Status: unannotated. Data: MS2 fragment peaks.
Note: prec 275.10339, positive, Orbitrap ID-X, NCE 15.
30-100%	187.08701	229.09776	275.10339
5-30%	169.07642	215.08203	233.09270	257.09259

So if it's [M+H]+, the molecule itself is 275.10339 - 1.0073 = 274.0961 Da.
16 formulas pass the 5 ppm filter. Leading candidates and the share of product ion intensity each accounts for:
C6H16ClFN6O3 +1.7 ppm, 95%
C15H10N6 -2.1 ppm, 5%
C14H14N2O4 +2.8 ppm, 100%
C12H16F2N2OS +3.5 ppm, 17%
C14H14N2O4 is favoured by the fragmentation data (+2.8 ppm; RDBE 9).
Reading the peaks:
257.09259 C14H13N2O3+, loss of water (H2O)
233.09270 C12H13N2O3+, loss of ketene (C2H2O)
229.09776 C13H13N2O2+, loss of formic acid (or H2O + CO) (CH2O2)
215.08203 C12H11N2O2+, loss of C2H4O2
187.08701 C11H11N2O+, loss of C3H4O3
Hence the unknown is CC(=O)NC(Cc1c[nH]c2ccccc(=O)c12)C(=O)O, corresponding to C14H14N2O4.
Name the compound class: Carboxylic acids and derivatives / Amino acids, peptides, and analogues
